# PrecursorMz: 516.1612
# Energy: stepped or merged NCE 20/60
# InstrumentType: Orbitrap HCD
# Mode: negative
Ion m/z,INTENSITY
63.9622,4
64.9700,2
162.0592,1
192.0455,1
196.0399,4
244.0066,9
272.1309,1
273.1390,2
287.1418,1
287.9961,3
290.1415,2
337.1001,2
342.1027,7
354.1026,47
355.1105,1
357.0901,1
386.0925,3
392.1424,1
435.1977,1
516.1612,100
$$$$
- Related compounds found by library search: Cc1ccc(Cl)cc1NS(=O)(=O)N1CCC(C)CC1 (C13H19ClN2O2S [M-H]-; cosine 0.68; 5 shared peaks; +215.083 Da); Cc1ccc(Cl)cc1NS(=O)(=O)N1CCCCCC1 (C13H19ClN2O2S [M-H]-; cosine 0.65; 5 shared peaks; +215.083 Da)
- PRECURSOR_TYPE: [M-H]-
- Monoisotopic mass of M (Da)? 517.1705
- Composition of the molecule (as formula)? C25H31N3O5S2
- Parent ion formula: C25H30N3O5S2-
- Write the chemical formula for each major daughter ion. 63.9622 O2S-
- Can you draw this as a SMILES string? O=S(=O)(NC1CCCCC1)c1ccc2c(c1)C(=NO)c1cc(S(=O)(=O)NC3CCCCC3)ccc1-2
- Identity: FIN56
